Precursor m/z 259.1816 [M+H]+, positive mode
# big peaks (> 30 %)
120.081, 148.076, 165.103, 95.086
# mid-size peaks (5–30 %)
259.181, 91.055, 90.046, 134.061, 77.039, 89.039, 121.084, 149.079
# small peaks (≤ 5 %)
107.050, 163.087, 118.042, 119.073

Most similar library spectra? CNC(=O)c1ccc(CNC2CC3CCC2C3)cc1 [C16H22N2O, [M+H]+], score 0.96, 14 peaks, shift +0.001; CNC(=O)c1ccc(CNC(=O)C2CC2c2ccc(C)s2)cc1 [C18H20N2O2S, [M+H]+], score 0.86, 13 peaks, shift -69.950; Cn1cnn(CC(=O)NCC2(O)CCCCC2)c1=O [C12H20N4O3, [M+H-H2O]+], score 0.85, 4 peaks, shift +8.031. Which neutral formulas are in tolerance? C14H27O2P (-2.1 ppm), C16H22N2O (+4.3 ppm), C6H20F2N8O (+5.8 ppm), C11H22F4N2 (+9.3 ppm); 7 CHNOPSFCl formulas within 10 ppm. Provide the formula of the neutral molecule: C16H22N2O. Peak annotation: 165.103 C9H13N2O+; 148.076 C9H10NO+; 120.081 C8H10N+; 95.086 C7H11+; 91.055 C7H7+. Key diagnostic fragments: 91.055 = benzyl/tropylium; 77.039 = phenyl. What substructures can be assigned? amide; secondary amine; benzene ring. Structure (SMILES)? CNC(=O)c1ccc(CNC23CCCCC2C3)cc1. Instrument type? Bruker timsTOF Pro 2. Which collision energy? stepped 20/40/60 eV.
